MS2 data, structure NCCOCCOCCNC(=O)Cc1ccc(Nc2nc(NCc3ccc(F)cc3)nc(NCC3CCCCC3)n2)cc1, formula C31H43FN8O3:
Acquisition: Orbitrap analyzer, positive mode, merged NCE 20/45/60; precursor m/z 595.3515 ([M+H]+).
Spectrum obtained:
high (over 30%): [109.044 [C7H6F+]]
mid (5 to 30%): [106.086 [C4H12NO2+] 419.235 [C24H28FN6+] 447.230 [C25H28FN6O+] 595.351 [C31H44FN8O3+]]
low (up to 5%): [55.054 [C4H7+] 85.050 149.128 [C6H17N2O2+] 242.091 311.197 [C17H23N6+] 323.141 [C17H16FN6+] 490.272 [C27H33FN7O+]]
